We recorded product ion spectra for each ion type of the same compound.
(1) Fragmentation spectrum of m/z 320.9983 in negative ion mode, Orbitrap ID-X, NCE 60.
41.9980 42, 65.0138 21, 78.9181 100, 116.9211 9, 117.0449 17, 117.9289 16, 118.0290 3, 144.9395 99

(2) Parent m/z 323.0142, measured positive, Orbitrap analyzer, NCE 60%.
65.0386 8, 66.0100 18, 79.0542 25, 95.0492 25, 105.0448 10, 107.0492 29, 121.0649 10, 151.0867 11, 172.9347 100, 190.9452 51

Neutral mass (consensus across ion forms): 322.0056 from 320.9983 as [M-H]-; 322.0069 from 323.0142 as [M+H]+
MolecularFormula: C12H11BrN4O2. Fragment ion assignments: from the [M-H]- precursor, 144.9395 C3H2BrN2-, 117.0449 C7H5N2-, 78.9181 Br-, 65.0138 C3HN2-, 41.9980 CNO-. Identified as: 4-bromo-N'-(2-methoxybenzylidene)-1H-pyrazole-5-carbohydrazide. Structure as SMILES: c1(OC)ccccc1C=NNC(=O)c1[nH]ncc1Br.
